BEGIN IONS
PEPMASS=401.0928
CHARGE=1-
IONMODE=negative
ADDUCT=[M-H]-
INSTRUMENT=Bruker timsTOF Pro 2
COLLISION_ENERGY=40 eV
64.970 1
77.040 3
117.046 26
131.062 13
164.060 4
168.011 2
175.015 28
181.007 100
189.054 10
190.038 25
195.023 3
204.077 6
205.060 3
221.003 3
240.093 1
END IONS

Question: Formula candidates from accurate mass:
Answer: C18H18N4O5S (+0.7 ppm), C12H24Cl2N6O3S (-1.7 ppm), C10H16F6N4O6 (+6.6 ppm), C17H19N6O2PS (-6.7 ppm), C27H12F2N2 (+8.0 ppm); 207 CHNOPSFCl formulas within 10 ppm
Question: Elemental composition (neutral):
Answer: C18H18N4O5S
Question: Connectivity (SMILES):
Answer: COc1ccc(NC(C)=O)cc1NC(=O)CN1C=Nc2ccccc2S1(=O)=O
